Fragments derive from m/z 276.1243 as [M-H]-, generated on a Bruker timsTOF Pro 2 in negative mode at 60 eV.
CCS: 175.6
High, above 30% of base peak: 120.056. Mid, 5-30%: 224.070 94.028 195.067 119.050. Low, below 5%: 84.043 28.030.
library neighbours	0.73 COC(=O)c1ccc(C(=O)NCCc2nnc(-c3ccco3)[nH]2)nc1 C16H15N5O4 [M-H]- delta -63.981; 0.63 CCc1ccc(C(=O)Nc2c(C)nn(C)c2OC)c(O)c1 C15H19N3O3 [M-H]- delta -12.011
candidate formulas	C15H19NO4 (+0.6 ppm), C8H16F5N5 (-3.6 ppm), C16H15N5 (-4.2 ppm), C10H19F4NO3 (+5.3 ppm), C13H18F3NO2 (+9.4 ppm); 15 CHNOPSFCl formulas within 10 ppm
formula	C15H19NO4
fragments	224.070 C14H10NO2-; 120.056 C8H8O-; 94.028 C5H4NO-
smiles	COc1cc(CCNC(=O)C2CC2C(=O)O)ccc1C
